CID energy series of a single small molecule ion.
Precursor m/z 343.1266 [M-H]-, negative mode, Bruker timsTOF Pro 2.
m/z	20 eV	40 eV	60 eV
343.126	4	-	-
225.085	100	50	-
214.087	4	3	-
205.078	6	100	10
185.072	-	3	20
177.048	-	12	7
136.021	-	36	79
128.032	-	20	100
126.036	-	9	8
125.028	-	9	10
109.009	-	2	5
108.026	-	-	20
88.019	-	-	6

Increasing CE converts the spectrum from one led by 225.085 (C11H11F2N2O-) to one led by 128.032 (C6H4F2N-).
fragments: 225.085 C11H11F2N2O-, 205.078 C11H10FN2O-, 185.072 C11H9N2O-, 136.021 C7H3FNO-, 128.032 C6H4F2N-, 108.026 C6H3FN-
formula: C19H18F2N2O2
smiles: O=C(Nc1cc(F)ccc1F)C1CCCN1C(=O)Cc1ccccc1
